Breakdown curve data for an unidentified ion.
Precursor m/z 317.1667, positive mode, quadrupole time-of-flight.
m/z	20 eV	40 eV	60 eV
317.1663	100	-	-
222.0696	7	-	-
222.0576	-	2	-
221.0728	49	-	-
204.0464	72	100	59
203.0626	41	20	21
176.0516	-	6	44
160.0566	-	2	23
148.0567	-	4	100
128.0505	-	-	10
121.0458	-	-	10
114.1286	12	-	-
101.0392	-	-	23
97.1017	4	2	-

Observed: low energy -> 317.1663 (C18H22FN2O2+) base peak; high energy -> 148.0567 (C9H7FN+) base peak.
Question: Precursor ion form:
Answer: [M+H]+
Question: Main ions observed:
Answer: 221.0728 C11H10FN2O2+; 204.0464 C11H7FNO2+; 203.0626 C11H8FN2O+; 176.0516 C10H7FNO+; 160.0566 C10H7FN+; 148.0567 C9H7FN+; 114.1286 C7H16N+
Question: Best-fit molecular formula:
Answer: C18H21FN2O2
Question: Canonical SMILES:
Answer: c1(C(=O)NC2CCCC2(C)C)c[nH]c2c(C)cc(F)cc2c1=O
